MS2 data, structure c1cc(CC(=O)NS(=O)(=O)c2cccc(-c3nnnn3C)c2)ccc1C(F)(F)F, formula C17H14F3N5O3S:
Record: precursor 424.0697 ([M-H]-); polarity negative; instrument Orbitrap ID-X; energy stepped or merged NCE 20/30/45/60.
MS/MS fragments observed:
    '41.998' '8'
    '117.046' '4'
    '131.048' '18'
    '159.042' '100'
    '181.007' '8'
    '195.010' '5'
    '210.034' '20'
    '221.998' '5'
    '238.040' '5'
    '367.037' '21'
    '396.063' '12'
    '424.070' '97'
